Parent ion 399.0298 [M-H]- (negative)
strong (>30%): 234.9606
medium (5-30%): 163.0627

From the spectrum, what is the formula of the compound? C16H12ClF3N4OS
Structure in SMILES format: C(F)(F)(F)c1ccc2c(Cl)c(C(=O)NC3CCc4[nH]nnc4C3)sc2c1
Instrument: Bruker timsTOF Pro 2
CE: 40 eV
CCS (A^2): 190.3
